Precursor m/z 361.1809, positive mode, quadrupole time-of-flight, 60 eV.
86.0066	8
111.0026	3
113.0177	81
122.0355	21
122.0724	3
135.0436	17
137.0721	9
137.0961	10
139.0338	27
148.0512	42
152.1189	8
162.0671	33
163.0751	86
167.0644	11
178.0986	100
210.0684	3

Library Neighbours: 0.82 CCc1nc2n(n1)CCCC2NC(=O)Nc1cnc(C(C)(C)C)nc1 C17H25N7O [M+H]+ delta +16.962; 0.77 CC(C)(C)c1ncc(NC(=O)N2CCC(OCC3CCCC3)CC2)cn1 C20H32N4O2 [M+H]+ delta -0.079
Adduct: [M+H]+
Neutral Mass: 360.1732
Formula: C17H24N6OS
Rdbe: 9
Groups: urea; piperidine; thiazole; pyrimidine
Smiles: CC(C)(C)c1ncc(NC(=O)NC2CCN(c3nccs3)CC2)cn1
